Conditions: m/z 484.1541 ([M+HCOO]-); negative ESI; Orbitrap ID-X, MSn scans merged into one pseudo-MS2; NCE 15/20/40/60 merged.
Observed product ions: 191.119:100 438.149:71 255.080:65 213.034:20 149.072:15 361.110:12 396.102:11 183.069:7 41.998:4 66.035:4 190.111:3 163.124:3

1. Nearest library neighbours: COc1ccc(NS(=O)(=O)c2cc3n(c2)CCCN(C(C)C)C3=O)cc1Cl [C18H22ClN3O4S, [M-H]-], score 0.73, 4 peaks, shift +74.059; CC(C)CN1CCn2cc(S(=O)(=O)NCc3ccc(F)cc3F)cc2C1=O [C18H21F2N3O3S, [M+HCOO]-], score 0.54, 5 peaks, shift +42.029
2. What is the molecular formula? C23H25N3O4S
3. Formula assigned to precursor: C24H26N3O6S-
4. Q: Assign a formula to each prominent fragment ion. 438.149 C23H24N3O4S-; 255.080 C11H15N2O3S-; 213.034 C8H9N2O3S-; 191.119 C11H15N2O-; 149.072 C8H9N2O-
5. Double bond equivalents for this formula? 13
6. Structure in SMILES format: CC(C)N1CCCn2cc(S(=O)(=O)Nc3ccc(Oc4ccccc4)cc3)cc2C1=O
7. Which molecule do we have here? 1-OXO-N-(4-PHENOXYPHENYL)-2-(PROPAN-2-YL)-1H,2H,3H,4H,5H-PYRROLO[1,2-A][1,4]DIAZEPINE-8-SULFONAMIDE
